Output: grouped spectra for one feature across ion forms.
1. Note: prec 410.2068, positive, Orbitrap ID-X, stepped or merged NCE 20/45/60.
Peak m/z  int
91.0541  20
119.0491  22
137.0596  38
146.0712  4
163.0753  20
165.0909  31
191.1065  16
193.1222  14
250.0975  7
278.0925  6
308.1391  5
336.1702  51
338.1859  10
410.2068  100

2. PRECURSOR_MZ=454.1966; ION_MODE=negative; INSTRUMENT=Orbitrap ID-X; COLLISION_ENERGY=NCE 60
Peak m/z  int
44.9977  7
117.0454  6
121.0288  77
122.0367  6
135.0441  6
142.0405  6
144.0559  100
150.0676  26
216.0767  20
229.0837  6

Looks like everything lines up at 409.1995 from 410.2068 as [M+H]+, 409.1984 from 454.1966 as [M+HCOO]- neutral.
- What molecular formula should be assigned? C23H27N3O4
- Assign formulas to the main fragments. from the [M+HCOO]- precursor, 216.0767 C11H10N3O2-; 144.0559 C8H6N3-; 142.0405 C8H4N3-; 135.0441 C8H7O2-; 44.9977 CHO2-
- Molecular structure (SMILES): CCOC(=O)c1nc(NCCc2ccc(OCC)c(OCC)c2)c2ccccc2n1
